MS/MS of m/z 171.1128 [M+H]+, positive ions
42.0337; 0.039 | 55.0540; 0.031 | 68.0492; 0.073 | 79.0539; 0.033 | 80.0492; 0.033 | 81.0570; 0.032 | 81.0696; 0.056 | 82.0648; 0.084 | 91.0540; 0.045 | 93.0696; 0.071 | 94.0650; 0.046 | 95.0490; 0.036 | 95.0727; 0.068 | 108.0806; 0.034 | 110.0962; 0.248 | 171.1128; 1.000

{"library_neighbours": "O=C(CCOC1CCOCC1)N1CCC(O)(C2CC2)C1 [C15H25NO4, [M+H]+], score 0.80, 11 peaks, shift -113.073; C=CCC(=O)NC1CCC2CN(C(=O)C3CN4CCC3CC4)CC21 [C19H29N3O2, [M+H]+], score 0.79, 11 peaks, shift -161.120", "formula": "C8H14N2O2", "smiles": "NC1(C(=O)O)CN2CCC1CC2", "instrument": "Orbitrap ID-X, MSn scans merged into one pseudo-MS2", "collision_energy": "merged NCE 20/40/45/60"}
